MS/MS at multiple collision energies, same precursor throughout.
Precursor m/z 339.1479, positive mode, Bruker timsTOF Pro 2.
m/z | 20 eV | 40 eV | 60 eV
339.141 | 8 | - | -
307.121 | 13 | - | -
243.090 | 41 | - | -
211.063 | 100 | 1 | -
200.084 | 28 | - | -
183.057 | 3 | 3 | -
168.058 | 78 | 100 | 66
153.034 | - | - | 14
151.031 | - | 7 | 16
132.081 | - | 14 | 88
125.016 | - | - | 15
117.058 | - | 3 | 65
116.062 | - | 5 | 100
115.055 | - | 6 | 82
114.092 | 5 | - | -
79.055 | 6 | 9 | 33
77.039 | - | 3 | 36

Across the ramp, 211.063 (C10H12ClN2O+) is the base peak at the low end and 116.062 (C9H8+) at the high end.
ADDUCT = [M+H]+
FRAGMENTS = 307.121 C16H20ClN2O2+; 243.090 C11H16ClN2O2+; 211.063 C10H12ClN2O+; 200.084 C10H15ClNO+; 168.058 C9H11ClN+; 151.031 C9H8Cl+; 132.081 C9H10N+; 125.016 C7H6Cl+
FORMULA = C17H23ClN2O3
SMILES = COC(c1ccccc1Cl)C(C)NC(=O)NC1C=CC(CO)C1
NAME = 1-[1-(2-chlorophenyl)-1-methoxypropan-2-yl]-3-[(1S,4R)-4-(hydroxymethyl)cyclopent-2-en-1-yl]urea
